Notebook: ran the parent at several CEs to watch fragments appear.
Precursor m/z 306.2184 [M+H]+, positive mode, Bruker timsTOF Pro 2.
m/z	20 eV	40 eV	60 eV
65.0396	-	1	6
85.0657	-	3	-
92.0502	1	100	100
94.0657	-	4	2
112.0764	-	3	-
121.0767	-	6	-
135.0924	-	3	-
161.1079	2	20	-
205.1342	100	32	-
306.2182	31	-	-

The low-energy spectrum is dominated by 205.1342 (C12H17N2O+), the high-energy spectrum by 92.0502 (C6H6N+).
FRAGMENTS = 205.1342 C12H17N2O+; 161.1079 C10H13N2+; 92.0502 C6H6N+
FORMULA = C17H27N3O2
SMILES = CCN(CC)C(=O)CN(Cc1cccnc1)CC1CCCO1
